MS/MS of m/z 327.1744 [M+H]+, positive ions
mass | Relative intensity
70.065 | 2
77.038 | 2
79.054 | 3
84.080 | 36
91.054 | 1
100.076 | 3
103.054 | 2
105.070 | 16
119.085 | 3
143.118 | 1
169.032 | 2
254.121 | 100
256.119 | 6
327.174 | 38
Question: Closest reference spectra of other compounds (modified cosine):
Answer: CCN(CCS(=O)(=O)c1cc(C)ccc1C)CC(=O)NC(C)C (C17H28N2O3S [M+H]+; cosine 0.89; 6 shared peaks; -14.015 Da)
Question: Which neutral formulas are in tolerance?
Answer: C16H26N2O3S (+2.2 ppm), C12H25F2N4O2P (-3.7 ppm), C16H23FN2O4 (+9.0 ppm); 37 CHNOPSFCl formulas within 10 ppm
Question: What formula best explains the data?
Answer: C16H26N2O3S
Question: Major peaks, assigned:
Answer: 254.121 C13H20NO2S+; 105.070 C8H9+; 84.080 C5H10N+
Question: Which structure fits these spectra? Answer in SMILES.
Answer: CCNC(=O)CN(CC)CCS(=O)(=O)c1cc(C)ccc1C
Question: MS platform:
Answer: Bruker timsTOF Pro 2
Question: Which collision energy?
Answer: 20/40/60 eV combined
Question: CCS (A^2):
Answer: 179.2
